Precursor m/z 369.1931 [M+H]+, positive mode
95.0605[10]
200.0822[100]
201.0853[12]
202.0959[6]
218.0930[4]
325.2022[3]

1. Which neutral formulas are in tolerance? C13H24N10OS (+0.8 ppm), C20H24N4O3 (+2.7 ppm), C10H22F6N8 (-3.6 ppm), C10H22F2N10O3 (+3.8 ppm), C20H29FO3S (+10.0 ppm); 58 CHNOPSFCl formulas within 10 ppm
2. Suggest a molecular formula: C20H24N4O3
3. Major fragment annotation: 325.2022 C19H25N4O+, 202.0959 C11H12N3O+, 200.0822 C11H10N3O+, 95.0605 C5H7N2+
4. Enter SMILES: Cc1cc(C)n(-c2ccc(C(=O)N3C(C(=O)O)CC4CCCCC43)cn2)n1
5. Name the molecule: 1-[6-(3,5-dimethyl-1H-pyrazol-1-yl)pyridine-3-carbonyl]-octahydro-1H-indole-2-carboxylic acid
6. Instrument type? Bruker timsTOF Pro 2
7. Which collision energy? 40 eV
8. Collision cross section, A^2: 195.0
